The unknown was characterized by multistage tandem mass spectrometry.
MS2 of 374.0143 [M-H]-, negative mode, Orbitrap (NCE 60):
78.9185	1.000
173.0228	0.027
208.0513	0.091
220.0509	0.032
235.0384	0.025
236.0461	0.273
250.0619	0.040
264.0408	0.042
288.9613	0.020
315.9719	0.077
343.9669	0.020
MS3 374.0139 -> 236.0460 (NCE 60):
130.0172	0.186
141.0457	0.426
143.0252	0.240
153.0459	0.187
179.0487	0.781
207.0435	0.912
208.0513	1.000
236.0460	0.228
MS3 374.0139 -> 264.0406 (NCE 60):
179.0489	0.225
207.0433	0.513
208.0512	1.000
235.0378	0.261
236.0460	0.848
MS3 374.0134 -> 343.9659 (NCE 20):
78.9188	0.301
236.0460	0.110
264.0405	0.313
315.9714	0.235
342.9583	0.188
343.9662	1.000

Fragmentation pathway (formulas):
C16H13BrN3O3- -(C2H6)-> C14H7BrN3O3-
Question: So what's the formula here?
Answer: C16H14BrN3O3
Question: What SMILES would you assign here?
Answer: COc1cc2ncnc(Nc3ccc(O)c(Br)c3)c2cc1OC
Question: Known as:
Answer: WHI-P154
